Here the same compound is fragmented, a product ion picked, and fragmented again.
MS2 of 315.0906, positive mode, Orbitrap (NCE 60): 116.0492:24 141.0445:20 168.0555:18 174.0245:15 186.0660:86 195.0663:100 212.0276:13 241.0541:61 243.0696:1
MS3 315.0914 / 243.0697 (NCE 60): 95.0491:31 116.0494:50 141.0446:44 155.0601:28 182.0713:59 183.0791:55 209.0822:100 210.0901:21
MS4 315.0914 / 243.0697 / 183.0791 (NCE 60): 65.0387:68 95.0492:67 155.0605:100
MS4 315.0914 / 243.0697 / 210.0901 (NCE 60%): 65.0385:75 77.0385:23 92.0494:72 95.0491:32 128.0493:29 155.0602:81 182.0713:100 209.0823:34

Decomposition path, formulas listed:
C15H15N4O2S+, minus C3H4O2 gives C12H11N4S+, minus HS gives C12H10N4+
adduct: [M+H]+
formula: C15H14N4O2S
smiles: CCOC(=O)CSc1ncnc2c1cnn2-c1ccccc1
name: ethyl 2-({1-phenyl-1H-pyrazolo[3,4-d]pyrimidin-4-yl}sulfanyl)acetate
